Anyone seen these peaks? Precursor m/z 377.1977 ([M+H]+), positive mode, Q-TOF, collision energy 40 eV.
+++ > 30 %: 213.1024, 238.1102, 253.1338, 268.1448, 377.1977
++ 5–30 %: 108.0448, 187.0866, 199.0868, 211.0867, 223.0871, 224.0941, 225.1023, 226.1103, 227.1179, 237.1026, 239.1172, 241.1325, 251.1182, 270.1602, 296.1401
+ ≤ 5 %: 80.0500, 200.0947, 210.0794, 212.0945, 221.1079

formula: C22H24N4O2
smiles: COc1ccccc1-c1ccnc(C2CCN(C(=O)C3(C#N)CC3C)CC2)n1
